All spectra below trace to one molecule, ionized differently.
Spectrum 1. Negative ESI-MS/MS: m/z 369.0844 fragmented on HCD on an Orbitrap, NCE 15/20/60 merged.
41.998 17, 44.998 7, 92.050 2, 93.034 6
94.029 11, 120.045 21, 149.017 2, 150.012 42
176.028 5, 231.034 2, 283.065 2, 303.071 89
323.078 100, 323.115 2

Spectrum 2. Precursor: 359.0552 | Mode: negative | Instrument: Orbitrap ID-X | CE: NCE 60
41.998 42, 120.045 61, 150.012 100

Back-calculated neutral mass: 324.0862 from 369.0844 as [M+HCOO]-; 324.0858 from 359.0552 as [M+Cl]-.
FORMULA: C14H14F2N4OS
FRAGMENTS: from the [M+Cl]- precursor, 120.045 C7H6NO-, 41.998 CNO-
SMILES: C1(C(=O)NC2CN(c3ncnc4ccsc34)C2)CC(F)(F)C1
